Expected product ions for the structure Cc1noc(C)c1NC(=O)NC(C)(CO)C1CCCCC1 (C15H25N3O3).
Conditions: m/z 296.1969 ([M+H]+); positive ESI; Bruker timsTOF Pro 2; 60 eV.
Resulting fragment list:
72.0447  26.1
77.0389  9.8
79.0546  37.4
81.0699  100.0
83.0856  4.9
86.0604  15.8
95.0863  3.0
96.0445  5.4
108.0942  2.3
123.1172  3.2
